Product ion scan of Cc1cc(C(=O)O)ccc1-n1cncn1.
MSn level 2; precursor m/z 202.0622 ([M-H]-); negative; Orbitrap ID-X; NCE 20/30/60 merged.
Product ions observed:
strong (>30%): 68.0249 158.0718 131.0610
medium (5-30%): 202.0614
weak (<5%): 157.0639 41.0141
